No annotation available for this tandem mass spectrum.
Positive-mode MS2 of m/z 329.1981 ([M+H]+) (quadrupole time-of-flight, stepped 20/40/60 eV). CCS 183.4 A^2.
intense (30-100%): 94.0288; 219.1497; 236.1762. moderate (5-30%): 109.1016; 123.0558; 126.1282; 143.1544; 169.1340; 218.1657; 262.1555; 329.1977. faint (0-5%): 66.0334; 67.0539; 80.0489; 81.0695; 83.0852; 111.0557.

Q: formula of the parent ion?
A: C18H25N4O2+
Q: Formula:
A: C18H24N4O2
Q: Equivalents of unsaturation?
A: 9
Q: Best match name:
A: N-{1-cyclohexyl-2-[(1H-pyrrol-2-yl)formamido]ethyl}-1H-pyrrole-2-carboxamide
Q: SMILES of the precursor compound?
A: O=C(NCC(NC(=O)c1ccc[nH]1)C1CCCCC1)c1ccc[nH]1
